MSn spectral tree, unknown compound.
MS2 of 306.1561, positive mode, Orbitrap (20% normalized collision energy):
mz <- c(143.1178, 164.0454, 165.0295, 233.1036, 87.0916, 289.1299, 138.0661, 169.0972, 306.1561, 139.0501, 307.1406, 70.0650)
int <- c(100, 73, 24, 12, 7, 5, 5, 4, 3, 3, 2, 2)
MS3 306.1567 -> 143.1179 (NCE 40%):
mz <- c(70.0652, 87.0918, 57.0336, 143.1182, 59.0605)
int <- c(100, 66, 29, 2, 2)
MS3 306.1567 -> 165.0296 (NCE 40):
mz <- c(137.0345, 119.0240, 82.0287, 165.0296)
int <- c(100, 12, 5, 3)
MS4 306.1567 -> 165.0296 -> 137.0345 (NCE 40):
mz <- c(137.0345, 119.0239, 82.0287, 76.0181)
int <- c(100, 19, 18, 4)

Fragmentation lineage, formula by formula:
C14H20N5O3+ -(C7H5N3O2)-> C7H15N2O+
ADDUCT: [M+H]+
FORMULA: C14H19N5O3
NAME: 5-{[(1-propanoylpyrrolidin-3-yl)carbamoyl]amino}pyridine-2-carboxamide
SMILES: CCC(=O)N1CCC(NC(=O)Nc2ccc(C(N)=O)nc2)C1
